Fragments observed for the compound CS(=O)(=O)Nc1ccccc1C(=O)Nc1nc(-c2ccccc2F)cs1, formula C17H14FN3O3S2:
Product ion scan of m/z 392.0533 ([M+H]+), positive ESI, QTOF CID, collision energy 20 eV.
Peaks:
INTENSE (30-100%): m/z 195.0392 [C9H8FN2S+]	392.0539 [C17H15FN3O3S2+]
MODERATE (5-30%): m/z 197.0360	198.0224 [C8H8NO3S+]	280.0883	313.0684 [C16H12FN3OS+]
FAINT (0-5%): m/z 293.0622
Ion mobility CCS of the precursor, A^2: 183.2
